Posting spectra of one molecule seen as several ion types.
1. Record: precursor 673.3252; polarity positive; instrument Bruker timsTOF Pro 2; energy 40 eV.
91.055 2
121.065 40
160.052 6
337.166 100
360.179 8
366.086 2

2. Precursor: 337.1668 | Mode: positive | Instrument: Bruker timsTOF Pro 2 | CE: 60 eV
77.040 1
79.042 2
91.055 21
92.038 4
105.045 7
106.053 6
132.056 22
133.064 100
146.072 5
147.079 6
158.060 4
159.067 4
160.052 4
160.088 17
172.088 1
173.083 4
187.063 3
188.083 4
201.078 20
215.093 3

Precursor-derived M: 336.1590 from 673.3252 as [2M+H]+; 336.1595 from 337.1668 as [M+H]+.
Question: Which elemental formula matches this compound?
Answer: C19H20N4O2
Question: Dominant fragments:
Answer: from the [M+H]+ precursor, 201.078 C10H9N4O+, 147.079 C10H11O+, 133.064 C9H9O+, 132.056 C7H6N3+, 91.055 C7H7+
Question: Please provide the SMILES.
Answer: c12cc(C(=O)N(Cc3ccccc3OC)C3CC3)cnc1n(C)cn2
